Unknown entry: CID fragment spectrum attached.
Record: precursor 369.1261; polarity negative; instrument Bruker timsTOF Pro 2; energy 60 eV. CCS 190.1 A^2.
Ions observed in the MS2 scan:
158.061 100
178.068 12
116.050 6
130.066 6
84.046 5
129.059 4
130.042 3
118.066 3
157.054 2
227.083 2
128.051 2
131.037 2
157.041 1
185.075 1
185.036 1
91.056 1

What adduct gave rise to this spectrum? [M-H]-
Which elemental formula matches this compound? C20H19FN2O4
Proposed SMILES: O=C(NC(Cc1ccccc1)C(=O)O)c1cc(N2CCCC2=O)ccc1F
